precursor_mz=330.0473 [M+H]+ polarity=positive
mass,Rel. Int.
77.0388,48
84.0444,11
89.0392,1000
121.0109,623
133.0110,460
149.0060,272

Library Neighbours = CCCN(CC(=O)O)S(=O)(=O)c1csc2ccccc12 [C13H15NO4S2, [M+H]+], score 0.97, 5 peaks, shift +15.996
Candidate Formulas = C13H15NO5S2 (+2.6 ppm), C7H13F5N3O2PS (+4.2 ppm), C10H12Cl2F3N5 (-6.6 ppm); 91 CHNOPSFCl formulas within 10 ppm
Formula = C13H15NO5S2
Precursor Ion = C13H16NO5S2+
Fragments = 133.0110 C8H5S+; 77.0388 C6H5+
Diagnostic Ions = 77.0388 = phenyl
Smiles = O=S(=O)(NC(C)(CO)C(=O)OC)c1csc2ccccc12
Name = methyl 2-(1-benzothiophene-3-sulfonamido)-3-hydroxy-2-methylpropanoate
Instrument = Bruker timsTOF Pro 2
Collision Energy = 60 eV
Ccs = 178.6
